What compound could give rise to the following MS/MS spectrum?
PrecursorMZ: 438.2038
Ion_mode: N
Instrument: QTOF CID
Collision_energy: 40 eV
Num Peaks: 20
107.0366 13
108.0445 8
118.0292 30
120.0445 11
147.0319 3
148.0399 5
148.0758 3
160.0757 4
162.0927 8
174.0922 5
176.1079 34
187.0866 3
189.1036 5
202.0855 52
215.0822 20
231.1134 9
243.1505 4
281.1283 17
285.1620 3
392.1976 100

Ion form [M+HCOO]-; neutral M computed as 438.2038 - 44.9982 = 393.2056.
formula_candidates=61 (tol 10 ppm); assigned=C23H27N3O3; error=+0.9 ppm; rdbe=12
Major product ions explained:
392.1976 C23H26N3O3-, loss of formic acid from the adduct (CH2O2)
281.1283 C17H17N2O2-, loss of C7H11NO3
231.1134 C13H15N2O2-, loss of C11H13NO3
215.0822 C12H11N2O2-, loss of C12H17NO3
202.0855 C12H12NO2-, loss of C12H16N2O3
176.1079 C11H14NO-, loss of C13H14N2O4
120.0445 C7H6NO-, loss of C17H22N2O4
118.0292 C7H4NO-, loss of C17H24N2O4
108.0445 C6H6NO-, loss of C18H22N2O4
Suggested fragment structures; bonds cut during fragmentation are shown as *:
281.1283 *c1cccc(CNC(=O)CN2CC(*)Oc3ccccc32)c1
231.1134 *CC(=O)NCc1cccc(C(=O)NC2CC2)c1
215.0822 *C(=O)NCc1cccc(C(=O)NC2CC2)c1
202.0855 *C(=O)CN1CC(CC)Oc2ccccc21
The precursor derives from N-cyclopropyl-3-{[2-(2-ethyl-3,4-dihydro-2H-1,4-benzoxazin-4-yl)acetamido]methyl}benzamide (C23H27N3O3), SMILES CCC1CN(CC(=O)NCc2cccc(C(=O)NC3CC3)c2)c2ccccc2O1.
